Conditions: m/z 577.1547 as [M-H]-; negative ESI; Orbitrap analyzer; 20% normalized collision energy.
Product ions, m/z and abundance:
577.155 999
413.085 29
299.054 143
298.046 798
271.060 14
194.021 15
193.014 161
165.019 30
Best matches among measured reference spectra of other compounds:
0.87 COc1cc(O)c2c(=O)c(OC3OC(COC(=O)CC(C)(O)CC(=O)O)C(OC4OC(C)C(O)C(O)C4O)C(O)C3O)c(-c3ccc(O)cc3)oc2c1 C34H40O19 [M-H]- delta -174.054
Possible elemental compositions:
C30H34ClF2O3PS (-0.5 ppm), C27H32ClF4O5P (+1.3 ppm), C23H31F5O9S (+1.9 ppm), C27H30O14 (-2.7 ppm), C20H30Cl2FN10O3P (+3.2 ppm); 403 CHNOPSFCl formulas within 5 ppm
Proposed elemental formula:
C27H30O14
Loss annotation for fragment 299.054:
C11H18O8
Compute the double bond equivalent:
13
Structure, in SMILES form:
COc1cc(O)c2c(=O)c(OC3OC(CO)C(O)C3OC3OC(C)C(O)C(O)C3O)c(-c3ccc(O)cc3)oc2c1
